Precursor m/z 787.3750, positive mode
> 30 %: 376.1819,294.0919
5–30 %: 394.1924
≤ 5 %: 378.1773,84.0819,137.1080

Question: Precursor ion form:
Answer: [2M+H]+
Question: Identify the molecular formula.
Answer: C18H27N5O3S
Question: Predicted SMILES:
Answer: CN(C)S(=O)(=O)c1ccc2c(c1)nc(CCC(=O)NCC1CCCN1)n2C
Question: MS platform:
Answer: Bruker timsTOF Pro 2
Question: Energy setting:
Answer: 60 eV
Question: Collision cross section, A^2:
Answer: 254.5
